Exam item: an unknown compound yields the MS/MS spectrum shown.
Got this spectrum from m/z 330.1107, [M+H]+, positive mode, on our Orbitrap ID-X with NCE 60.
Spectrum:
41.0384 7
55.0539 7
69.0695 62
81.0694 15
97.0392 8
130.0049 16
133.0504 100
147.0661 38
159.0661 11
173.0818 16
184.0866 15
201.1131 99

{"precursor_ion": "C16H17ClN5O+", "formula": "C16H16ClN5O", "rdbe": "11", "groups": "nitrile; pyridine; piperidine; aryl chloride", "smiles": "N#Cc1nccnc1N1CCC(COc2ccncc2Cl)CC1"}
